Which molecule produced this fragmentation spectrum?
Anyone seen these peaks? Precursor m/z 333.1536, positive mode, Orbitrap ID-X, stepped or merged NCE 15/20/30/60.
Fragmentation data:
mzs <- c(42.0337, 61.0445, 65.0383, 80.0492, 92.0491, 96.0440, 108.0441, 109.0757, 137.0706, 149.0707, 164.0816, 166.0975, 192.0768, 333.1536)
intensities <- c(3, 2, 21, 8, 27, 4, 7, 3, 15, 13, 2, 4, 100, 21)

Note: [M+H]+ assumed; M = 333.1536 - 1.0073 = 332.1463 Da.
25 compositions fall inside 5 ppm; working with C14H19F3N4O2 (+0.9 ppm; RDBE 6).
Identify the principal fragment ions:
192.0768 C9H10N3O2+, loss of C5H10F3N
166.0975 C8H12N3O+, loss of C6H8F3NO
149.0707 C8H9N2O+, loss of C6H11F3N2O
137.0706 C7H9N2O+, loss of C7H11F3N2O
108.0441 C6H6NO+, loss of C8H14F3N3O
96.0440 C5H6NO+, loss of C9H14F3N3O
80.0492 C5H6N+, loss of C9H14F3N3O2
Which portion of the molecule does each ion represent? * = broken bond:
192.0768 *C(=O)N1CCc2c(ncn(C)c2=O)C1
166.0975 *N1CCc2c(ncn(C)c2=O)C1
149.0707 *CCc1c(C*)ncn(C)c1=O
96.0440 *C(=O)NC(*)C(C)C
What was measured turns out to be CC(C)C(NC(=O)N1CCc2c(ncn(C)c2=O)C1)C(F)(F)F, i.e. C14H19F3N4O2.
